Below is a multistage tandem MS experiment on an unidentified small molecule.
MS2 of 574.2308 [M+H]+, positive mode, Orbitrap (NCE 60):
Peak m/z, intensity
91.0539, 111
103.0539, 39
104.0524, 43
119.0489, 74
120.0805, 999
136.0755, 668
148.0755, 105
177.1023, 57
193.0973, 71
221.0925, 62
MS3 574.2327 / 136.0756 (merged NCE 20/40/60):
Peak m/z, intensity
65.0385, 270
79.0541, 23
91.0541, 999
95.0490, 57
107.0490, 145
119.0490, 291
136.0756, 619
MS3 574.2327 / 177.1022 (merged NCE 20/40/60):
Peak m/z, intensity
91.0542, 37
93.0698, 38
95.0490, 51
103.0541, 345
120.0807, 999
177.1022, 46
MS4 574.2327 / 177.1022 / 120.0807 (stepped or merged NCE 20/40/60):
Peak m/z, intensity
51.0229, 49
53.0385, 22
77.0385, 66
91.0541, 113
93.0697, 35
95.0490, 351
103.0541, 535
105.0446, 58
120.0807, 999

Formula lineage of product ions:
C27H36N5O7S+, minus C19H26N4O6S gives C8H10NO+
C27H36N5O7S+, minus C17H23N3O6S gives C10H13N2O+, minus C2H3NO gives C8H10N+
formula	C27H35N5O7S
class	Carboxylic acids and derivatives / Amino acids, peptides, and analogues
name	MET-enkephalin
smiles	CSCCC(NC(=O)C(Cc1ccccc1)NC(=O)CNC(=O)CNC(=O)C(N)Cc1ccc(O)cc1)C(=O)O
reported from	Mytilus edulis
